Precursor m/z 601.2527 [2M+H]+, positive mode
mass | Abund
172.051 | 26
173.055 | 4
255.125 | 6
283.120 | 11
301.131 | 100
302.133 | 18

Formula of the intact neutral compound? C15H16N4O3
What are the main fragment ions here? 301.131 C15H17N4O3+, 283.120 C15H15N4O2+, 172.051 C9H6N3O+
Deduced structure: C(=O)(c1cccc(-n2cncn2)c1)N1CCCC(C(=O)O)C1
MS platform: Bruker timsTOF Pro 2
Energy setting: 20/40/60 eV combined
CCS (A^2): 230.2
